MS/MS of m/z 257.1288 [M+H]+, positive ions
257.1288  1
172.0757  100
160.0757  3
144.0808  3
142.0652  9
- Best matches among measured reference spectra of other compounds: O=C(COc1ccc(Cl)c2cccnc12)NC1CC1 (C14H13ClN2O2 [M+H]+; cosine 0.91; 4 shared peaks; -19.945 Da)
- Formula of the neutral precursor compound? C15H16N2O2
- PRECURSOR_FORMULA: C15H17N2O2+
- Which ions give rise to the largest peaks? 172.0757 C11H10NO+; 142.0652 C10H8N+
- Index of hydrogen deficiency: 9
- SMILES: C1CC1C(=O)NCc1c(OC)ccc2cccnc12
- Instrument: Orbitrap ID-X
- CE: 30% (normalized)
